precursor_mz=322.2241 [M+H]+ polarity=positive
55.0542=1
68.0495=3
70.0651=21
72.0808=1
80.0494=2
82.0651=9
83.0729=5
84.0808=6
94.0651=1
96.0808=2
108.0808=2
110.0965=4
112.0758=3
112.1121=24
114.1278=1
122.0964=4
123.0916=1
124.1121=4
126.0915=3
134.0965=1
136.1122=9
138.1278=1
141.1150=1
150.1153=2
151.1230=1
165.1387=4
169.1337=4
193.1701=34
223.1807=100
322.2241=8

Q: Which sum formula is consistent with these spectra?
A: C16H27N5O2
Q: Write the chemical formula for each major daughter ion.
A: 223.1807 C13H23N2O+, 193.1701 C12H21N2+, 136.1122 C9H14N+, 112.1121 C7H14N+, 84.0808 C5H10N+, 83.0729 C5H9N+, 82.0651 C5H8N+, 70.0651 C4H8N+
Q: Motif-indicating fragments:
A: 84.0808 = tetrahydropyridinium (piperidine type)
Q: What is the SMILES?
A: CC(C)N1CCCC(N2CCCC(n3cc(CO)nn3)C2)C1=O
Q: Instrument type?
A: Orbitrap ID-X, MSn scans merged into one pseudo-MS2
Q: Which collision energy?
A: merged NCE 20/30/40/60
